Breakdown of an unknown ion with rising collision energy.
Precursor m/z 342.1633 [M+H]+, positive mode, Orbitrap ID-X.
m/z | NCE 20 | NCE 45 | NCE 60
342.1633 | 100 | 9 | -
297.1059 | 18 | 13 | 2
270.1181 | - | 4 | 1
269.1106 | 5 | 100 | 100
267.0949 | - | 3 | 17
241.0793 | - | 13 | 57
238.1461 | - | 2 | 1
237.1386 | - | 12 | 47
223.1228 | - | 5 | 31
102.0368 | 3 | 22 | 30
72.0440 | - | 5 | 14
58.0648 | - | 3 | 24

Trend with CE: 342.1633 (C19H24N3OS+) dominant early, 269.1106 (C16H17N2S+) dominant late.
Assign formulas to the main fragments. 297.1059 C17H17N2OS+, 269.1106 C16H17N2S+, 267.0949 C16H15N2S+, 241.0793 C14H13N2S+, 223.1228 C15H15N2+, 102.0368 C4H8NS+, 72.0440 C3H6NO+, 58.0648 C3H8N+. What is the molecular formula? C19H23N3OS. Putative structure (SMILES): Cc1cccc(-c2nc3c(c(SCC(=O)N(C)C)n2)CCCC3)c1.
